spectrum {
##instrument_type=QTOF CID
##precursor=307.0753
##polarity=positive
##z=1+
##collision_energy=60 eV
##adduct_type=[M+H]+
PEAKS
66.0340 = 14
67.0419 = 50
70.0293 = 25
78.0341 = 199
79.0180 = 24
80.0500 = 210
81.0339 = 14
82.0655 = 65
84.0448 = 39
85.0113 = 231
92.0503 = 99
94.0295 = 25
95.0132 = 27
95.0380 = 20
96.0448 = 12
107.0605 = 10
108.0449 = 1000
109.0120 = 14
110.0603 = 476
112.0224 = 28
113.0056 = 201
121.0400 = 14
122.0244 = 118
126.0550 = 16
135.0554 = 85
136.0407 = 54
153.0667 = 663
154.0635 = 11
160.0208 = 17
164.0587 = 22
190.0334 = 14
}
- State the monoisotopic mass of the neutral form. 306.0674
- State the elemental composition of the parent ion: C14H15N2O4S+
- Annotated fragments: 153.0667 C7H9N2O2+; 110.0603 C6H8NO+; 108.0449 C6H6NO+
- Which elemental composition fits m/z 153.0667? C7H9N2O2+
- Loss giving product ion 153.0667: C7H6O2S
- Predicted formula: C14H14N2O4S
- how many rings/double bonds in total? 9
- Annotated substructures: carboxylic acid; amide; pyridine; thiophene
- Structure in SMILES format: Cn1cc(C(=O)NC(CC(=O)O)c2cccs2)ccc1=O
